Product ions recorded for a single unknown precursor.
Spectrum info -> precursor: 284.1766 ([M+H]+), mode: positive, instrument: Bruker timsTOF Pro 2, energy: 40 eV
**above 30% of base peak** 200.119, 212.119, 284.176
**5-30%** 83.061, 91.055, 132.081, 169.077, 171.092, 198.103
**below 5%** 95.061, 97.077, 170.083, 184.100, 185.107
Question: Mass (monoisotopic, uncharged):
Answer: 283.1685
Question: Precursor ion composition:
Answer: C17H22N3O+
Question: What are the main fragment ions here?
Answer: 212.119 C13H14N3+, 200.119 C12H14N3+, 198.103 C12H12N3+, 171.092 C11H11N2+, 170.083 C11H10N2+, 169.077 C11H9N2+, 91.055 C7H7+
Question: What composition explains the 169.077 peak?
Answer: C11H9N2+
Question: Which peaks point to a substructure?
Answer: 91.055 = benzyl/tropylium
Question: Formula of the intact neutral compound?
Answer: C17H21N3O
Question: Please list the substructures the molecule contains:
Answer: benzene ring, pyrimidine
Question: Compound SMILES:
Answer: CN(CC1CCOC1)c1ccnc(Cc2ccccc2)n1
